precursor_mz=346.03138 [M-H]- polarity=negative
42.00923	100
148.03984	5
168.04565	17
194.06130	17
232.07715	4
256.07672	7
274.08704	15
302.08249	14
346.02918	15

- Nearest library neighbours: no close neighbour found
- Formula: C14H14BrN5O
- Tentative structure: Cc1cc(-c2ccc(CNc3nnnn3C)o2)ccc1Br
- Compound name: N-{[5-(4-bromo-3-methylphenyl)furan-2-yl]methyl}-1-methyl-1H-tetrazol-5-amine
- MS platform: Orbitrap ID-X
- Collision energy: NCE 20
